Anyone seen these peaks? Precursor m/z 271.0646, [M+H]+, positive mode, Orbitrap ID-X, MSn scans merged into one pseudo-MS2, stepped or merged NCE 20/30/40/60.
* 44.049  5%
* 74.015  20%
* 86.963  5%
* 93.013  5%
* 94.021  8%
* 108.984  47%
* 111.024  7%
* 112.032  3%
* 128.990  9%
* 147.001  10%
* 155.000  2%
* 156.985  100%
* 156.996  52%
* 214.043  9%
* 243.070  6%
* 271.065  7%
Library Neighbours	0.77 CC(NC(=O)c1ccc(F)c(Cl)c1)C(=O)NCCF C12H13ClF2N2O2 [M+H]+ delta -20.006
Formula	C12H12ClFN2O2
Smiles	O=C1CN(C(=O)c2cccc(F)c2Cl)CCCN1
